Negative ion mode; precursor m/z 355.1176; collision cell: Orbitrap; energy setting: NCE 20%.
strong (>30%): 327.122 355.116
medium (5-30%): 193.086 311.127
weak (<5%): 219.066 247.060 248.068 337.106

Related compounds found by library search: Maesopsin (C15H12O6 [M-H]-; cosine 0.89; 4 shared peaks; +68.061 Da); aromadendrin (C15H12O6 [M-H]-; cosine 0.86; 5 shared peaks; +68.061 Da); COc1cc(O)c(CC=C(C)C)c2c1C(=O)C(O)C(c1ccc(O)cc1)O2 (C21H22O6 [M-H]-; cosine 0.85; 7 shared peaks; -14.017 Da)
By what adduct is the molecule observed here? [M-H]-
Determine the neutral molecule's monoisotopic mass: 356.1260
Based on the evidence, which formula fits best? C20H20O6
Precursor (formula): C20H19O6-
Annotated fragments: 337.106 C20H17O5-, 327.122 C19H19O5-, 311.127 C19H19O4-, 193.086 C11H13O3-
Assigned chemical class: Phenylpropanoids and polyketides > Flavonoids > Flavans
Substructure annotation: ketone, phenol, alcohol, benzene ring, prenyl
Identified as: (2S,3S)-3,5,7-Trihydroxy-2-(4-hydroxyphenyl)-8-(3-methylbut-2-enyl)-2,3-dihydrochromen-4-one
Deduced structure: CC(C)=CCc1c(O)cc(O)c2c1OC(c1ccc(O)cc1)C(O)C2=O
